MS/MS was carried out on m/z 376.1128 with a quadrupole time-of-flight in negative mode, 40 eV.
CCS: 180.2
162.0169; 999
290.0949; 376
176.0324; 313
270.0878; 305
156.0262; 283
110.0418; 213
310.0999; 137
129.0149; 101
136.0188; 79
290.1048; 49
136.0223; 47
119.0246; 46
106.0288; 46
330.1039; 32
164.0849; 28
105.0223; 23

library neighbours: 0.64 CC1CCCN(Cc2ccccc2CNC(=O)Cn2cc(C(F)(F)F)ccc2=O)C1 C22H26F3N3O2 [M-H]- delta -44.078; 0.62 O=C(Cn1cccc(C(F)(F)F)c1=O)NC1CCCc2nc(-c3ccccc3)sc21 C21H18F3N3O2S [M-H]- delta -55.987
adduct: [M+HCOO]-
neutral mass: 331.1144
formula: C14H16F3N3O3
fragments: 290.0949 C14H13FN3O3-, 176.0324 C7H5F3NO-, 162.0169 C6H3F3NO-
groups: amide; pyridine; piperidine; trifluoromethyl
smiles: C1CCC(C(N)=O)CN1C(=O)Cn1cc(C(F)(F)F)ccc1=O
